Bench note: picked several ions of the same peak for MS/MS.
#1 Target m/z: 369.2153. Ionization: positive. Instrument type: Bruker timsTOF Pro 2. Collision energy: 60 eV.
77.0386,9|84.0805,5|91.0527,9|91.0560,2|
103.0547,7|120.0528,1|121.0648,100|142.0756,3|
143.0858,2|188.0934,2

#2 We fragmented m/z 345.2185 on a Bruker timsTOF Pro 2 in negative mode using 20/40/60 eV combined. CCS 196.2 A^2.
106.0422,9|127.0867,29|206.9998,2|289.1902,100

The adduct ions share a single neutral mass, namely 346.2261 from 369.2153 as [M+Na]+; 346.2258 from 345.2185 as [M-H]-.
{"formula": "C20H30N2O3", "fragments": "from the [M+Na]+ precursor, 121.0648 C8H9O+, 103.0547 C8H7+, 84.0805 C5H10N+, 77.0386 C6H5+", "name": "N-[(2-methyl-4-propoxyphenyl)methyl]-1-propanoylpiperidine-2-carboxamide", "smiles": "Cc1cc(OCCC)ccc1CNC(=O)C1CCCCN1C(=O)CC"}
